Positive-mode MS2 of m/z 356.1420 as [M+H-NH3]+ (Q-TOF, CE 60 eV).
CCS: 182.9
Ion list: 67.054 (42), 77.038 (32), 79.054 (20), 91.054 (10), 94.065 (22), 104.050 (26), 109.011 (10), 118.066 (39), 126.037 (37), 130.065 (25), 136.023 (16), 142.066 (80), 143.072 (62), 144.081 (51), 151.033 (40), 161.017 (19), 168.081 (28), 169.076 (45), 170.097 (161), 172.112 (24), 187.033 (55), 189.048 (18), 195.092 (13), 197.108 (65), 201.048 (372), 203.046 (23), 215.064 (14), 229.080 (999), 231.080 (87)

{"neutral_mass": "372.1620", "precursor_ion": "C19H22N3O2S+", "fragments": "229.080 C13H13N2S+, 201.048 C11H9N2S+, 197.108 C13H13N2+, 187.033 C10H7N2S+, 169.076 C11H9N2+", "diagnostic_ions": "77.038 = phenyl", "formula": "C19H24N4O2S", "smiles": "CC(C)C(Sc1nc2c(n1-c1ccccc1)CCCC2)C(=O)NC(N)=O", "name": "{3-methyl-2-[(1-phenyl-4,5,6,7-tetrahydro-1H-1,3-benzodiazol-2-yl)sulfanyl]butanoyl}urea"}
